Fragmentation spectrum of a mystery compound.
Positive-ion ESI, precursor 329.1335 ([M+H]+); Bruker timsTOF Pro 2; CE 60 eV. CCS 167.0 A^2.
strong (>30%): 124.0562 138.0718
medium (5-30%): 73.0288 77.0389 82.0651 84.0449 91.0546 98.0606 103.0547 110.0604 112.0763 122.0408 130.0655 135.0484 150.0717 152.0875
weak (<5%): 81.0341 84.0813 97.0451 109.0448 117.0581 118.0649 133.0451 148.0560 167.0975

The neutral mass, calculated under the [M+H]+ assumption, is 329.1335 - 1.0073 = 328.1262 Da.
With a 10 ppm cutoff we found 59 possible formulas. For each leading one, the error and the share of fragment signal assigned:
C13H15F3N6O +0.9 ppm, 100%
C15H21FN2O3S +1.6 ppm, 100%
C18H20N2O2S +5.1 ppm, 98%
C15H24N2O2S2 -5.2 ppm, 98%
Coverage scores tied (C15H21FN2O3S, C13H15F3N6O); formula set to C15H21FN2O3S (+1.6 ppm, RDBE 6).
Explaining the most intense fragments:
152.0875 C9H11FN+, loss of C6H11NO3S
138.0718 C8H9FN+, loss of C7H13NO3S
124.0562 C7H7FN+, loss of C8H15NO3S
112.0763 C6H10NO+, loss of C9H12FNO2S
77.0389 C6H5+, loss of C9H17FN2O3S; phenyl
These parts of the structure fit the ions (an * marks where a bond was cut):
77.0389 *c1ccccc1*
The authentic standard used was 1-[4-(2-fluorophenyl)-1,4-diazepan-1-yl]-3-methanesulfonylpropan-1-one, C15H21FN2O3S, SMILES CS(=O)(=O)CCC(=O)N1CCCN(c2ccccc2F)CC1.
